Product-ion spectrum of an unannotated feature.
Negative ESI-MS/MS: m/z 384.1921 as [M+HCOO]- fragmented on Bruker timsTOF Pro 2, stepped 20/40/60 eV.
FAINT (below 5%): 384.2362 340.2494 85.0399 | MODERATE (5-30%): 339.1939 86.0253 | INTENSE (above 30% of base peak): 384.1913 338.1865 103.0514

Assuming [M+HCOO]-, subtracting the adduct gives 384.1921 - 44.9982 = 339.1939 Da for the neutral.
The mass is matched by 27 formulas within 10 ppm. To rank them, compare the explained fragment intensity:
C15H26ClN7 +0.2 ppm, 99%
C20H25N3O2 -2.3 ppm, 99%
C13H25N9S -4.3 ppm, 99%
C14H31Cl2N5 -5.2 ppm, 99%
Both C20H25N3O2 and C15H26ClN7 annotate the same product ions, yet the formula is C20H25N3O2 (-2.3 ppm, RDBE 10).
Formulas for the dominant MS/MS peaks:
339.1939 C20H25N3O2-, loss of CHO2
338.1865 C20H24N3O2-, loss of formic acid from the adduct (CH2O2)
103.0514 C3H7N2O2-, loss of C18H19NO2
86.0253 C3H4NO2-, loss of C18H22N2O2
Structural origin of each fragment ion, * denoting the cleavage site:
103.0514 *NC(=O)NCCO
86.0253 *C(=O)NCCO
Formula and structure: C20H25N3O2; O=C(NCCO)NC1CN(Cc2ccccc2)CC1c1ccccc1
